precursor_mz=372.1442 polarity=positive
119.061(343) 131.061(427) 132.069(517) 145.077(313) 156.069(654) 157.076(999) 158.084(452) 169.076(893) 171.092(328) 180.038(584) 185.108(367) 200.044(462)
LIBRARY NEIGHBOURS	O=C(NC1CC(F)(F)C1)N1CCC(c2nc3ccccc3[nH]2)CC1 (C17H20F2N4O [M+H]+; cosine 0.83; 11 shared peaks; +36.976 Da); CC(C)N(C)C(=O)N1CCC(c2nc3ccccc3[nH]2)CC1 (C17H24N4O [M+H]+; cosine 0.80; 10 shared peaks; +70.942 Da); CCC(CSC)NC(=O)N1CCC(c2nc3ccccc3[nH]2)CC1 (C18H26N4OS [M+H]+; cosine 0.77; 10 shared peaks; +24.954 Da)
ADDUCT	[M+H]+
FORMULA	C19H16F3N5
PRECURSOR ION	C19H17F3N5+
FRAGMENTS	200.044 C8H5F3N3+, 185.108 C12H13N2+, 180.038 C8H4F2N3+, 171.092 C11H11N2+, 169.076 C11H9N2+, 157.076 C10H9N2+, 131.061 C8H7N2+, 119.061 C7H7N2+
GROUPS	nitrile, benzene ring, pyridine, piperidine, imidazole, trifluoromethyl
SMILES	N#Cc1ccc(C(F)(F)F)nc1N1CCC(c2nc3ccccc3[nH]2)CC1
INSTRUMENT	Bruker timsTOF Pro 2
COLLISION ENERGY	60 eV
CCS	183.9
